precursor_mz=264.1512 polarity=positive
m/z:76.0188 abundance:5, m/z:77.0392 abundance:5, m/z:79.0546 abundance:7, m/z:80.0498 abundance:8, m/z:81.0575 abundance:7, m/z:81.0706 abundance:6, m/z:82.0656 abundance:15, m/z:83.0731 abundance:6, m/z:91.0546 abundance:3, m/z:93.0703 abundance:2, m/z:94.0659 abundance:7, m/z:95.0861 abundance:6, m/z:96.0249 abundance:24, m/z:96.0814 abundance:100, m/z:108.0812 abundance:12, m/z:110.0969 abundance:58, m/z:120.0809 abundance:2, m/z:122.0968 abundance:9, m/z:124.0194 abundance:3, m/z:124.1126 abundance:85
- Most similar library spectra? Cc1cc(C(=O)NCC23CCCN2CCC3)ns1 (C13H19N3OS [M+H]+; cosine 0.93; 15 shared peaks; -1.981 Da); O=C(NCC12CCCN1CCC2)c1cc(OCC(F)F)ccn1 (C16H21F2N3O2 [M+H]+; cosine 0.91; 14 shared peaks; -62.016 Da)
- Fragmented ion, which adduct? [M+H]+
- Which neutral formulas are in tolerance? C14H18FN3O (+2.0 ppm), C14H21N3S (-6.4 ppm), C7H15F2N9 (+7.9 ppm); 10 CHNOPSFCl formulas within 10 ppm
- Which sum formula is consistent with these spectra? C14H18FN3O
- Best-matching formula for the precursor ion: C14H19FN3O+
- MS2 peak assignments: 124.1126 C8H14N+, 110.0969 C7H12N+, 96.0814 C6H10N+, 96.0249 C5H3FN+, 82.0656 C5H8N+
- Structure, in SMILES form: O=C(NCC12CCCN1CCC2)c1cncc(F)c1
- Which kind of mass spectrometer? Bruker timsTOF Pro 2
- Which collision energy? 60 eV
- CCS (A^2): 159.8
